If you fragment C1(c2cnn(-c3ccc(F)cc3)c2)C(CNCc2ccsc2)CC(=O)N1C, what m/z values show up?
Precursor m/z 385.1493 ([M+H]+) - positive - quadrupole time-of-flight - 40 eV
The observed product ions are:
30-100%: 97.0114 | 5-30%: 175.0669 [C10H8FN2+]	260.1193 [C14H15FN3O+]	229.0766 [C13H10FN2O+] | 0-5%: 201.0793	80.0518	203.0996	83.0510 [C5H7O+]
